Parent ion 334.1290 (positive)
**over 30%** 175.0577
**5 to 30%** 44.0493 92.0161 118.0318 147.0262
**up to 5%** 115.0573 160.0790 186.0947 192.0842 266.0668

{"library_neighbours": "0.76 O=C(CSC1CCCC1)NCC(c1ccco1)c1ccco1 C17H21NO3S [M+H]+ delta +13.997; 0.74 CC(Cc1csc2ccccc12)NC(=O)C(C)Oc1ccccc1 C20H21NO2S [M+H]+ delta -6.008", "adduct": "[M+H]+", "formula": "C18H23NOS2", "fragments": "175.0577 C11H11S+; 92.0161 C2H6NOS+; 44.0493 C2H6N+", "smiles": "CC(Cc1csc2ccccc12)NC(=O)CSC1CCCC1", "instrument": "Orbitrap ID-X", "collision_energy": "NCE 30%"}
